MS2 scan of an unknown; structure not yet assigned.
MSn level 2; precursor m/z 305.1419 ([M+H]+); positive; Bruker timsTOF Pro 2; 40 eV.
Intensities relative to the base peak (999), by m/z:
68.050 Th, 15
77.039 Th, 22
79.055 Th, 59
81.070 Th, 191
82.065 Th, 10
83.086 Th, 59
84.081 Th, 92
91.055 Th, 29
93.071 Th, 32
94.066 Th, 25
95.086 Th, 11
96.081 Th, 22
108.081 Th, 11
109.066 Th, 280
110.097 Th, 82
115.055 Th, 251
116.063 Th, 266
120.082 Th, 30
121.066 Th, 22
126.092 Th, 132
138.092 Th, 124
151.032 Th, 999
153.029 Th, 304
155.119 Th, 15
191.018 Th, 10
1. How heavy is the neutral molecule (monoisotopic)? 304.1342
2. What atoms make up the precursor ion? C17H22ClN2O+
3. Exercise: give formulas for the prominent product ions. 151.032 C9H8Cl+; 116.063 C9H8+; 115.055 C9H7+; 109.066 C7H9O+; 81.070 C6H9+
4. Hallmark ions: 84.081 = tetrahydropyridinium (piperidine type)
5. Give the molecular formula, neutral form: C17H21ClN2O
6. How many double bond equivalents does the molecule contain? 8
7. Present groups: amide; secondary amine; benzene ring; piperidine; aryl chloride
8. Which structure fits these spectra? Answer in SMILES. O=C(NC1CCc2c(Cl)cccc21)C1CC12CCNCC2
